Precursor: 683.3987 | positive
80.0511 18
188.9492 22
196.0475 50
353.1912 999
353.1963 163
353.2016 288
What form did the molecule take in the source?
[2M+Na]+
What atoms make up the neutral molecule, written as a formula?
C18H26N4O2
Formula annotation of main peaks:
196.0475 C9H7N3NaO+
SMILES:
CC(C)OC1CC(NC(=O)NCc2cn3ccccc3n2)C1(C)C
Molecule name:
3-[2,2-dimethyl-3-(propan-2-yloxy)cyclobutyl]-1-({imidazo[1,2-a]pyridin-2-yl}methyl)urea
Which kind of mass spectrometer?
Bruker timsTOF Pro 2
Which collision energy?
40 eV
Collision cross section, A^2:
270.6
